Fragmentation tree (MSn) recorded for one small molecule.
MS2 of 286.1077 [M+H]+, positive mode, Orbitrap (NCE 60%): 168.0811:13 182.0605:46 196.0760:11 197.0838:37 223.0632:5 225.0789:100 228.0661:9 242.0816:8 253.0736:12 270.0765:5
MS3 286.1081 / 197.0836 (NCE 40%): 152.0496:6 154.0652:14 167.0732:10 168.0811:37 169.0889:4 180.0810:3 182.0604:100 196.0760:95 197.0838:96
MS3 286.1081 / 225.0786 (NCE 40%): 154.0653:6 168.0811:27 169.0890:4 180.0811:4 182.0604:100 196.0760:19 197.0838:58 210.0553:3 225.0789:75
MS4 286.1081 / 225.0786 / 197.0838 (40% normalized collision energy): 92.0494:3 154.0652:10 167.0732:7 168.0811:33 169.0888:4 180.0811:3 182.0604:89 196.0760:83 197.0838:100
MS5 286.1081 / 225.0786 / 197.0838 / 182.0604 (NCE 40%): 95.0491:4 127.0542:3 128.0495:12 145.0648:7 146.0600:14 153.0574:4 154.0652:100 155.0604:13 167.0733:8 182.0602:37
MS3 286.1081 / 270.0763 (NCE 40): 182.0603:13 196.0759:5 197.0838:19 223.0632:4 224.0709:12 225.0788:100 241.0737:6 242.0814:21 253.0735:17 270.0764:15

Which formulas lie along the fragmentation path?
C16H16NO4+, minus C3H5O3 gives C13H11NO+
C16H16NO4+, minus C2H5O2 gives C14H11NO2+, minus CO gives C13H11NO+, minus CH3 gives C12H8NO+
C16H16NO4+, minus CH4 gives C15H12NO4+
Q: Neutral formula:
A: C16H15NO4
Q: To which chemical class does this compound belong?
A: Benzoquinolines
Q: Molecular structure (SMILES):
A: COc1cc2c(c(OC)c1O)c(=O)c1ccccc1n2C
Q: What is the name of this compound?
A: 1,3-dimethoxy-2-hydroxy-10-methyl-9(10h)-acridinone
